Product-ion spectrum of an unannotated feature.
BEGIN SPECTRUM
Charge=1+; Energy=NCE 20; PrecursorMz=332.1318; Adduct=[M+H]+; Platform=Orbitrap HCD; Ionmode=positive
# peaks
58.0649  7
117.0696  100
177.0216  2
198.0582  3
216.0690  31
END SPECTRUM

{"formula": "C18H21NO3S", "smiles": "c12ccccc1C(N(CC=C)C(=O)CC1C=CS(=O)(=O)C1)CC2"}
